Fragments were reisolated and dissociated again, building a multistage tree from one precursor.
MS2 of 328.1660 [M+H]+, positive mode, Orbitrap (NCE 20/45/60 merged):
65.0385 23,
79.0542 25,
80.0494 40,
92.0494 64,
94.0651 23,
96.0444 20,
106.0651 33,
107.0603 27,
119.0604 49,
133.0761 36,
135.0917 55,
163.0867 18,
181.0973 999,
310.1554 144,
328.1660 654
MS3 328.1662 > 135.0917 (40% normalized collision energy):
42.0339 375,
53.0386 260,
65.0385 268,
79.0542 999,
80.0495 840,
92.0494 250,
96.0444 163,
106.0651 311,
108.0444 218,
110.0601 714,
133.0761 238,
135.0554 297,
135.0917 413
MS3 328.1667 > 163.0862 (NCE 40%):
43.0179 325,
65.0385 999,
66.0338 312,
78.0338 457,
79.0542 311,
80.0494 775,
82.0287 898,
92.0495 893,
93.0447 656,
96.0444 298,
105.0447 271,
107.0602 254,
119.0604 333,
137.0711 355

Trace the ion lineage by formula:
C18H22N3O3+ -(C10H11NO3)-> C8H11N2+
C18H22N3O3+ -(C9H11NO2)-> C9H11N2O+
Give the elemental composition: C18H21N3O3
Molecular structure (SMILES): COc1ccc(C)cc1NC(=O)c1cc(N2CCOCC2)ccn1
